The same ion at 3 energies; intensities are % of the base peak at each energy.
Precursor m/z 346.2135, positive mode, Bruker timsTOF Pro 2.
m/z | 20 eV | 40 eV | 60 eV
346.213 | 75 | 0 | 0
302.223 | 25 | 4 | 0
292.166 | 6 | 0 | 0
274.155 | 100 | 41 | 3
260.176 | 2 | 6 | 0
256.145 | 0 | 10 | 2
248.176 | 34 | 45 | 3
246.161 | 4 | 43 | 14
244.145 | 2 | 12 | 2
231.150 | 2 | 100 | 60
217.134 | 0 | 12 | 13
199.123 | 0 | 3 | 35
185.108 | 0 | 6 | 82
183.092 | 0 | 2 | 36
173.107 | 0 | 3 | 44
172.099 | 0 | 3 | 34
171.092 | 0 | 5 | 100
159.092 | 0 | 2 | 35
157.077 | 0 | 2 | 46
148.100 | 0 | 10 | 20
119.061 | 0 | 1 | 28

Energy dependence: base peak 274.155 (C15H20N3O2+) at low CE -> 171.092 (C11H11N2+) at high CE.
Fragmented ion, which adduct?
[M+H]+
Assign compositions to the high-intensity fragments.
302.223 C18H28N3O+; 274.155 C15H20N3O2+; 256.145 C15H18N3O+; 248.176 C14H22N3O+; 246.161 C14H20N3O+; 244.145 C14H18N3O+; 231.150 C14H19N2O+; 217.134 C13H17N2O+
What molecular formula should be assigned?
C19H27N3O3
Structure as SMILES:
O=C(OCC1CC1)N1CCC(c2nccc(C3CCOCC3)n2)CC1
